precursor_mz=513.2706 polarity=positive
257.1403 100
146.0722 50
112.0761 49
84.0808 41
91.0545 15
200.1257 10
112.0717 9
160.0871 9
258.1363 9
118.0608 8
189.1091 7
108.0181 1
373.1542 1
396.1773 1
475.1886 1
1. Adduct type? [2M+H]+
2. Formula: C14H16N4O
3. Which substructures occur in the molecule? lactam; benzene ring
4. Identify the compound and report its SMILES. CN1CCCC(n2cc(-c3ccccc3)nn2)C1=O
5. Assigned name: 1-methyl-3-(4-phenyl-1H-1,2,3-triazol-1-yl)piperidin-2-one
6. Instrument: Bruker timsTOF Pro 2
7. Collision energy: 60 eV
8. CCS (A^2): 219.7
